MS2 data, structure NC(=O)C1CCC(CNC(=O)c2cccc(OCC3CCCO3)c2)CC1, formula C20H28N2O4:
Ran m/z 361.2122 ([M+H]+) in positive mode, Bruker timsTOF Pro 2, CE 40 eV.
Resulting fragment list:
strong (>30%): 121.029 205.086
medium (5-30%): 95.086
weak (<5%): 85.066 93.034 133.065 138.056 187.076 316.192
